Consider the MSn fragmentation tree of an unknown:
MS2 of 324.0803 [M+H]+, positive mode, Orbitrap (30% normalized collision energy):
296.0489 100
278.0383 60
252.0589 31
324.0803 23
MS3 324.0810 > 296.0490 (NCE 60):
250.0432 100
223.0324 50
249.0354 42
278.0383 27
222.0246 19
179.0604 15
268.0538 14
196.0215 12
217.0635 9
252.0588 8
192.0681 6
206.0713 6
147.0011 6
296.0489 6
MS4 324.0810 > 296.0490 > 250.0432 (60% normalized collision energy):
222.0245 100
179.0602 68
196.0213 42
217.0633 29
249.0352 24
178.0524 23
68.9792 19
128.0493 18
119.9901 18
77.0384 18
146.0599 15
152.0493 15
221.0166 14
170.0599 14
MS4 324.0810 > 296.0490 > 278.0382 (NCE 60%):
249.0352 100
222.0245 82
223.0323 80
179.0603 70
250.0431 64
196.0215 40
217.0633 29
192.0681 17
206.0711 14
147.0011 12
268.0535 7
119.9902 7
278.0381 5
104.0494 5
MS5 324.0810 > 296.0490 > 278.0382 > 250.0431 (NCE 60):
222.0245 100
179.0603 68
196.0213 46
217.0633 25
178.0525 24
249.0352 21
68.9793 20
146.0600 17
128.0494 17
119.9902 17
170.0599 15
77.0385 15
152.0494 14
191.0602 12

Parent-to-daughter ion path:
C17H14N3O2S+ -(C2H4)-> C15H10N3O2S+ -(CH2O2)-> C14H8N3S+
C17H14N3O2S+ -(C2H4)-> C15H10N3O2S+ -(H2O)-> C15H8N3OS+ -(CO)-> C14H8N3S+
FORMULA: C17H13N3O2S
SMILES: c1cnc2sc(C(=O)OCC)c3c2c1N(c1ccccc1)C=N3
